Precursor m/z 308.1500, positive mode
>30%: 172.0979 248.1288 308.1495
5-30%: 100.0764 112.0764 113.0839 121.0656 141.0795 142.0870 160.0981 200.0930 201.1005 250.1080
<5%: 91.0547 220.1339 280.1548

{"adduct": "[M+H]+", "neutral_mass": "307.1420", "formula": "C16H21NO5", "diagnostic_ions": "100.0764 = methylene-morpholinium", "smiles": "COC(=O)C1CN(C(=O)COc2ccccc2C)CC(C)O1", "name": "methyl (2R,6R)-6-methyl-4-[2-(2-methylphenoxy)acetyl]morpholine-2-carboxylate", "instrument": "Bruker timsTOF Pro 2", "collision_energy": "20 eV"}
